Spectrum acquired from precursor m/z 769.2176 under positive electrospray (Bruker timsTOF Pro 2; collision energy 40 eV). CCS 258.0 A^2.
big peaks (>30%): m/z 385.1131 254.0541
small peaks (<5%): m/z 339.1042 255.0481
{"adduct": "[2M+H]+", "formula": "C16H15F3N4O4"}
